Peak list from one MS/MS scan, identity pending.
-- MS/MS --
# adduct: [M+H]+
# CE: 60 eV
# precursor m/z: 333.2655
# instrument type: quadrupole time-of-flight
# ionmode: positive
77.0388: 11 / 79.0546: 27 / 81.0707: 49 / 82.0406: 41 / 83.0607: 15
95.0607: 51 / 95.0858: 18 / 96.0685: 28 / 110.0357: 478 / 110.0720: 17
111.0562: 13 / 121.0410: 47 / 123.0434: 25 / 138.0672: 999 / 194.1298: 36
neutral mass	332.2576
precursor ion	C19H33N4O+
formula	C19H32N4O
groups	urea; piperidine; pyrazole
smiles	CCc1c(NC(=O)N2CCC(C)C3(CCC3)C2)cnn1CC(C)C
name	N-[5-ethyl-1-(2-methylpropyl)-1H-pyrazol-4-yl]-9-methyl-6-azaspiro[3.5]nonane-6-carboxamide
